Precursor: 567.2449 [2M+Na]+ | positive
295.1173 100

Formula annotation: C14H16N4O2
Label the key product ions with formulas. 295.1173 C14H16N4NaO2+
Which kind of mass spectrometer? Bruker timsTOF Pro 2
CE: 40 eV
CCS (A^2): 230.7
